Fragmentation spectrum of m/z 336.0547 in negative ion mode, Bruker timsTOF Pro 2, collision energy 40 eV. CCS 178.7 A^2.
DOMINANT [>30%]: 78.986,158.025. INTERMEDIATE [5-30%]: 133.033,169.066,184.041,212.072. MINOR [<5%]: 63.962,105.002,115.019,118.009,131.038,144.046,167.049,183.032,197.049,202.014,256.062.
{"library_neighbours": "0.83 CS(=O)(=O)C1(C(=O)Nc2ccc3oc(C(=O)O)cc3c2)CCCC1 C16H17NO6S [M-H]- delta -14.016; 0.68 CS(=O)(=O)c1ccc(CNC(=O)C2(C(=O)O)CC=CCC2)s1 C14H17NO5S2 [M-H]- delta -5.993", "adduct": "[M-H]-", "candidate_formulas": "C15H15NO6S (-0.1 ppm), C9H14F3NO9 (-0.3 ppm), C11H17ClFN5S2 (+6.5 ppm), C11H17ClN3O5P (+7.5 ppm); 91 CHNOPSFCl formulas within 10 ppm", "formula": "C15H15NO6S", "fragments": "158.025 C9H4NO2-; 133.033 C5H9O2S-; 78.986 CH3O2S-", "groups": "carboxylic acid; amide; sulfone; benzene ring; furan", "smiles": "OC(=O)c1cc2cc(NC(=O)C3(S(C)(=O)=O)CCC3)ccc2o1"}
